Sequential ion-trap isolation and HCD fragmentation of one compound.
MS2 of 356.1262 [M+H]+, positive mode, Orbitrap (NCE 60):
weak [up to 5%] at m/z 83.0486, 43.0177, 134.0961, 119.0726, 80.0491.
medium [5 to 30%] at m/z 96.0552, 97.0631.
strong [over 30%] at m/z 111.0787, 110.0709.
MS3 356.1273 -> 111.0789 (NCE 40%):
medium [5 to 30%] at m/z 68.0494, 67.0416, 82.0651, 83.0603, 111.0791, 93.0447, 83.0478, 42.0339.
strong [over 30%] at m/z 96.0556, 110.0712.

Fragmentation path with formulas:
C15H22N3O5S+ -(C10H13O5S)-> C5H9N3+
FORMULA: C15H21N3O5S
NAME: methyl 5-methyl-4-{[3-(pentan-2-yl)-1H-pyrazol-5-yl]sulfamoyl}furan-2-carboxylate
SMILES: CCCC(C)c1cc(NS(=O)(=O)c2cc(C(=O)OC)oc2C)n[nH]1
